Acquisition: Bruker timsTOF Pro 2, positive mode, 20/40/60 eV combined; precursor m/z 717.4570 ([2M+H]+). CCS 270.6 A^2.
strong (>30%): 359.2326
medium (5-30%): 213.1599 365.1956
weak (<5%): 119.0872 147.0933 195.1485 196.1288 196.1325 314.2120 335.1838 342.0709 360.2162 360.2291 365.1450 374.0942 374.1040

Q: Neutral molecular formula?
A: C21H30N2O3
Q: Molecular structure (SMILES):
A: C1COC(CC2CCN(C(=O)Cc3ccccc3CC)CC2)C1C(N)=O
